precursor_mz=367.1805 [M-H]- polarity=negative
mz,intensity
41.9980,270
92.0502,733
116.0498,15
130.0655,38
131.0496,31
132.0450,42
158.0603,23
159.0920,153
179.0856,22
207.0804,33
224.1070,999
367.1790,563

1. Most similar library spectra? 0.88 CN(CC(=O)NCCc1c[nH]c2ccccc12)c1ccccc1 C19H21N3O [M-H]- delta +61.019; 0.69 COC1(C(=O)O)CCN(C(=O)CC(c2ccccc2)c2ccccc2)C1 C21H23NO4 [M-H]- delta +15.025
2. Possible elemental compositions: C17H28N4O3S (-1.2 ppm), C25H24N2O (-3.0 ppm), C10H25FN10O2S (+3.0 ppm); 26 CHNOPSFCl formulas within 5 ppm
3. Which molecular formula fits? C25H24N2O
4. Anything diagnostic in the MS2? 41.9980 = cyanate
5. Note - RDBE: 15
6. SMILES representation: c1[nH]c2ccccc2c1CCNC(=O)CC(c1ccccc1)c1ccccc1
7. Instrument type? Orbitrap ID-X, MSn scans merged into one pseudo-MS2
8. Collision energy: NCE 20/40/45/60 merged
